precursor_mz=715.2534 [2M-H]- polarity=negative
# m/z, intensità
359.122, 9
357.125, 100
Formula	C17H19ClN6O
Instrument	Bruker timsTOF Pro 2
Collision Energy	20 eV
Ccs	265.1
